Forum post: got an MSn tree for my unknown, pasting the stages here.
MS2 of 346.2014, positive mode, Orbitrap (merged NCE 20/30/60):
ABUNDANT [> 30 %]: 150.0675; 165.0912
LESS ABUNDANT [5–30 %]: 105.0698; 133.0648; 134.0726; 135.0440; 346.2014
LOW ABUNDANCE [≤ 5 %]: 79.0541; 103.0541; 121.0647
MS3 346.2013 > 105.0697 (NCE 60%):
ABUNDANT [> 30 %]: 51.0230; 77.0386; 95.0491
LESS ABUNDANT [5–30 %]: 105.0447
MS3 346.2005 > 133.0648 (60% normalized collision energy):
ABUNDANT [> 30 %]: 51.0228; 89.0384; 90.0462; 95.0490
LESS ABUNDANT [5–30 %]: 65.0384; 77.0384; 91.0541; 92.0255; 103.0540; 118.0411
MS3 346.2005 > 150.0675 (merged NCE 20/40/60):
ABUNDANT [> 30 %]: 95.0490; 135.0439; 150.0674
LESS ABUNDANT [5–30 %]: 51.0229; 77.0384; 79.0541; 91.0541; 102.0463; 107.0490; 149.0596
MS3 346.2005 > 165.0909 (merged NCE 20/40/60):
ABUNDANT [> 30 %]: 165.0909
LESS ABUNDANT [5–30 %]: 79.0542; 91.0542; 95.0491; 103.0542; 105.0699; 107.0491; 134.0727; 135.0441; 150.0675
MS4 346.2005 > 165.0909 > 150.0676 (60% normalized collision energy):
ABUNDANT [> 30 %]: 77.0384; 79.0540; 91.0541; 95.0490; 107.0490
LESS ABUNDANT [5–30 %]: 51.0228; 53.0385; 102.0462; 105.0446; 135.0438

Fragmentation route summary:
C20H28NO4+ -(C12H19NO4)-> C8H9+
C20H28NO4+ -(C11H19NO3)-> C9H9O+
C20H28NO4+ -(C11H18NO2)-> C9H10O2+
C20H28NO4+ -(C10H15NO2)-> C10H13O2+ -(CH3)-> C9H10O2+
1. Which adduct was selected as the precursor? [M+H]+
2. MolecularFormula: C20H27NO4
3. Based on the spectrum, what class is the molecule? Benzene and substituted derivatives / Methoxybenzenes
4. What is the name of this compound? Bevantolol
5. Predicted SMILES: COc1ccc(CCNCC(O)COc2cccc(C)c2)cc1OC
